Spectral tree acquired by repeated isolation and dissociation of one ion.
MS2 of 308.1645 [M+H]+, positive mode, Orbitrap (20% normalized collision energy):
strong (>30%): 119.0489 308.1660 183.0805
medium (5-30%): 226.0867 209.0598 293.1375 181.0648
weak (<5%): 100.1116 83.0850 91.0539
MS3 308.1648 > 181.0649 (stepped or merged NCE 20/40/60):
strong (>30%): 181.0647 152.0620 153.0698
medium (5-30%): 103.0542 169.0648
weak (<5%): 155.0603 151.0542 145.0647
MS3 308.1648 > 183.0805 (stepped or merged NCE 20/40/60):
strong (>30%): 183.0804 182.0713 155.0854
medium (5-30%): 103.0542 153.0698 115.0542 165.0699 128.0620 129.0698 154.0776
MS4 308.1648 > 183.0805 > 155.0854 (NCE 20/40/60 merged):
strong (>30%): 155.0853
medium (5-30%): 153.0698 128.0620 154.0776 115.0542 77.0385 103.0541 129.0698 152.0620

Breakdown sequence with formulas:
C20H22NO2+ -(C7H13NO)-> C13H9O+
C20H22NO2+ -(C7H11NO)-> C13H11O+ -(CO)-> C12H11+
FORMULA: C20H21NO2
SMILES: O=C(Cc1coc2ccc3ccccc3c12)NC1CCCCC1
NAME: N-cyclohexyl-2-naphtho[2,1-b]furan-1-ylacetamide
